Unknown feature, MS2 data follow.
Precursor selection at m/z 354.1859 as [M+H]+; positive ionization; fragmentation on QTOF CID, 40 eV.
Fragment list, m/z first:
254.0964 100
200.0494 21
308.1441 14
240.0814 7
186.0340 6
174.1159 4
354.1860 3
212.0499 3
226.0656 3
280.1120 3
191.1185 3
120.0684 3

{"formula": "C17H27N3O3S", "smiles": "CCOCC1CCCN(c2ccc(S(=O)(=O)NCC3CC3)cn2)C1", "name": "N-(cyclopropylmethyl)-6-[3-(ethoxymethyl)piperidin-1-yl]pyridine-3-sulfonamide"}
